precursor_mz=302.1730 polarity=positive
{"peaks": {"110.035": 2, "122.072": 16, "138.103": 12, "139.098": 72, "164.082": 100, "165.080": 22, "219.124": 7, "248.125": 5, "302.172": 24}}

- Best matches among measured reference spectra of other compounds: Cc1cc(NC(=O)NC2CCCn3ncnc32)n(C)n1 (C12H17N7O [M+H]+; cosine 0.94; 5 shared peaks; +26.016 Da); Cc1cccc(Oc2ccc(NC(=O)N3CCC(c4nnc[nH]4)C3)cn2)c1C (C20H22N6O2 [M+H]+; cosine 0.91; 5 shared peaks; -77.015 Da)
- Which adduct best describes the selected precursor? [M+H]+
- Which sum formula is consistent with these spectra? C14H19N7O
- Parent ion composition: C14H20N7O+
- Main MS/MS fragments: 219.124 C11H15N4O+; 164.082 C8H10N3O+; 139.098 C6H11N4+; 138.103 C7H12N3+; 122.072 C6H8N3+
- Annotated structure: n12ncnc1C(NC(=O)Nc1ccnn1C1CCC1)CCC2
- Which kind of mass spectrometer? Bruker timsTOF Pro 2
- Collision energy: 20 eV
- CCS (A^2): 171.4
